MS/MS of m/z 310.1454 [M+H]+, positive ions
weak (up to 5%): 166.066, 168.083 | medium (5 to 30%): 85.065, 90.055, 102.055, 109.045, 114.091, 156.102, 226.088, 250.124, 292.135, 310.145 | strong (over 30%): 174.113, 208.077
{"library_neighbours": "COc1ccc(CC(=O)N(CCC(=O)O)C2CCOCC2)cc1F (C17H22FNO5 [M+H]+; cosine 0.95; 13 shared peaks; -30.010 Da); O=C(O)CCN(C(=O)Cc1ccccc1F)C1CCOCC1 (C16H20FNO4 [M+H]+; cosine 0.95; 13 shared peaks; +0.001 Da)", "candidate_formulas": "C16H20FNO4 (+1.6 ppm), C12H19N7OS (+3.1 ppm), C10H21FN5O3P (+4.9 ppm), C7H19F4N7S (+7.3 ppm); 30 CHNOPSFCl formulas within 10 ppm", "formula": "C16H20FNO4", "diagnostic_ions": "109.045 = fluorobenzyl", "rdbe": "7", "name": "3-[2-(4-fluorophenyl)-N-(oxan-4-yl)acetamido]propanoic acid", "smiles": "O=C(O)CCN(C(=O)Cc1ccc(F)cc1)C1CCOCC1", "instrument": "Bruker timsTOF Pro 2", "collision_energy": "20 eV", "ccs": "168.0"}
